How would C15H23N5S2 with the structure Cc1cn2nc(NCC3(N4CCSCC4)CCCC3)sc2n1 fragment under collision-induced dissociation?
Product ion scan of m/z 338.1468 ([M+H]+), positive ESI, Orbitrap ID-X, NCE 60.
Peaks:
(155.0387, 38) = C5H7N4S+, (114.0246, 34), (113.0168, 100), (104.0528, 31) = C4H10NS+, (96.0556, 50), (95.0604, 39), (81.0698, 75) = C6H9+
